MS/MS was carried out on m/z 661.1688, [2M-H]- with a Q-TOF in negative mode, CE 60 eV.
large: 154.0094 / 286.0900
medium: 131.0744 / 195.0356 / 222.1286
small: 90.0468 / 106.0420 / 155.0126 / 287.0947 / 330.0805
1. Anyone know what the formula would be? C17H17NO4S
2. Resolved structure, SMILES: O=C(O)Cc1ccc(S(=O)(=O)Nc2ccc3c(c2)CCC3)cc1
